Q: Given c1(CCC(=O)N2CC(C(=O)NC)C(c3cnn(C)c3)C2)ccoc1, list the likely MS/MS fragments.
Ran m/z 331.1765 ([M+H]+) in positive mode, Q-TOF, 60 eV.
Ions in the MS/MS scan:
- TALL (above 30% of base peak): 81.0339 [C5H5O+] 95.0490 [C6H7O+] 95.0605 [C5H7N2+] 109.0765 [C6H9N2+] 121.0764 [C7H9N2+] 124.0875 [C6H10N3+] 136.0878 [C7H10N3+]
- MEDIUM (5-30%): 149.0715 [C8H9N2O+]
Ion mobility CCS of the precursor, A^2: 180.1
